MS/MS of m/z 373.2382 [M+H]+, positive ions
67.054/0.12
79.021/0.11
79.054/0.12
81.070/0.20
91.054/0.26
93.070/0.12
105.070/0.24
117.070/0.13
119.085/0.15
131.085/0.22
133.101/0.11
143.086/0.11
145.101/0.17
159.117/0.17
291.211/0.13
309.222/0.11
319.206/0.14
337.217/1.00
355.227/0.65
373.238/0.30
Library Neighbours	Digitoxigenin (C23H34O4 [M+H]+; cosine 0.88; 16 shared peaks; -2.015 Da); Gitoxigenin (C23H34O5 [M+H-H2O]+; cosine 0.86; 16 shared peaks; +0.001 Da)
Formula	C23H32O4
Precursor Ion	C23H33O4+
Fragments	355.227 C23H31O3+, 337.217 C23H29O2+, 159.117 C12H15+, 145.101 C11H13+, 131.085 C10H11+, 105.070 C8H9+, 91.054 C7H7+, 81.070 C6H9+
Np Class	Terpenoids / Steroids / Cardenolides
Groups	lactone; alcohol; steroid-type tetracycle
Smiles	CC12CCC(O)CC1=CCC1C2CCC2(C)C(C3=CC(=O)OC3)CCC12O
Name	Xysmalogenin
Main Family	Apocynaceae
Instrument	Orbitrap ID-X
Collision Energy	stepped or merged NCE 15/20/60
